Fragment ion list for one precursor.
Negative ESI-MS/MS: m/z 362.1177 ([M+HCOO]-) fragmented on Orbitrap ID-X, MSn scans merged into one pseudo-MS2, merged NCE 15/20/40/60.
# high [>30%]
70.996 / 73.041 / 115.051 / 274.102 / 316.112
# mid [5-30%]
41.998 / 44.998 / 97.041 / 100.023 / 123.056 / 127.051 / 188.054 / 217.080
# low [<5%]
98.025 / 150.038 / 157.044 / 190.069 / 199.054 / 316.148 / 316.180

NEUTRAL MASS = 317.1198
PRECURSOR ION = C17H20N3O4S-
FRAGMENTS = 316.112 C16H18N3O2S-, 274.102 C14H16N3OS-, 115.051 C4H7N2O2-, 100.023 C4H6NS-, 73.041 C2H5N2O-
NEUTRAL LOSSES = CH2O2 (formic acid from the adduct) to 316.112
DIAGNOSTIC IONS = 41.998 = cyanate
FORMULA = C16H19N3O2S
RDBE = 9
GROUPS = amide, benzene ring, thiazole
SMILES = CC(=O)NCC(=O)NCc1sc(-c2ccccc2C)nc1C
